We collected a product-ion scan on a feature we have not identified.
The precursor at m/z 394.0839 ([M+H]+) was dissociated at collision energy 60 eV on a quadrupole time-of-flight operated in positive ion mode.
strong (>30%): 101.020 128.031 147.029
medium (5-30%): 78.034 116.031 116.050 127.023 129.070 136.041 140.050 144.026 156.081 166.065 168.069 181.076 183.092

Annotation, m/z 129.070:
C10H9+
Product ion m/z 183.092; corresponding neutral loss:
C6H4F3NO2S
Deduce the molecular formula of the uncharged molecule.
C18H14F3N3O2S
Proposed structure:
N#Cc1ccc(C2=CCN(S(=O)(=O)c3cccnc3C(F)(F)F)CC2)cc1
